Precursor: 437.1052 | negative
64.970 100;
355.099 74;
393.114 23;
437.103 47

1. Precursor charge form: [M-H]-
2. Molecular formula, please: C19H23ClN4O4S
3. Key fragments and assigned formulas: 355.099 C15H20ClN4O2S-, 64.970 HO2S-
4. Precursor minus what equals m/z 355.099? C4H2O2
5. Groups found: lactam; sulfonamide; benzene ring; pyrazole; aryl chloride
6. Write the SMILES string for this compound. C1(=O)CCC(=O)Nc2c(-c3ccc(Cl)c(S(=O)(=O)NCCC(C)C)c3)c(C)nn21
7. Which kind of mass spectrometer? Orbitrap ID-X
8. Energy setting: NCE 45%
